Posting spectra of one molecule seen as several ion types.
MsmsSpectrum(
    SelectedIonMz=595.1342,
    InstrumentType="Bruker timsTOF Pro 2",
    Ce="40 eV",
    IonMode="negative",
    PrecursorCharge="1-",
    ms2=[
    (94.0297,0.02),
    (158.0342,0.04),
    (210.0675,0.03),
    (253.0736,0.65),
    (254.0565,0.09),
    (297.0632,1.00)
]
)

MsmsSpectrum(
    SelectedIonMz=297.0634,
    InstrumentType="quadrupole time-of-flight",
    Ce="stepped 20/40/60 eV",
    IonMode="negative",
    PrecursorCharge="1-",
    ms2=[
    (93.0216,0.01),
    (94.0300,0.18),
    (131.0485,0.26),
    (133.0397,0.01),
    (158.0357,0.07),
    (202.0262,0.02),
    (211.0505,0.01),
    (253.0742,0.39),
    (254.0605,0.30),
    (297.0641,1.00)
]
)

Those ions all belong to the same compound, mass 298.0707 from 595.1342 as [2M-H]-, 298.0707 from 297.0634 as [M-H]-.
formula	C14H10N4O4
fragments	from the [2M-H]- precursor, 297.0632 C14H9N4O4-; 253.0736 C13H9N4O2-; 158.0342 C8H4N3O-
smiles	O=C(Nc1ccc(-c2noc(=O)[nH]2)cc1)c1ccc(O)nc1
